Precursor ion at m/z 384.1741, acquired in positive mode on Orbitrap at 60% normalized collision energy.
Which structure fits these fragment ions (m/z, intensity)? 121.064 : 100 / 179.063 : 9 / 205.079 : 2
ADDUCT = [M+H]+
FORMULA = C21H25N3O2S
SMILES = COc1ccc(CCC(=O)NCCn2nc(C)c(-c3cccs3)c2C)cc1
